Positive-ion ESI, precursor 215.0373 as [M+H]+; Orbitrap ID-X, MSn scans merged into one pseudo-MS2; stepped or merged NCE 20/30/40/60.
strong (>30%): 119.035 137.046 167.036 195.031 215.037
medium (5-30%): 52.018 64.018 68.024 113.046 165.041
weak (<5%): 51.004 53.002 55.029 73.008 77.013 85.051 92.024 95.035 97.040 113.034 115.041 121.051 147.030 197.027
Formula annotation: C7H4F2N4O2
Calculate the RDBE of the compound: 7
Structural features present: carboxylic acid, pyrimidine
Resolved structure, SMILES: O=C(O)c1cnc2ncnn2c1C(F)F
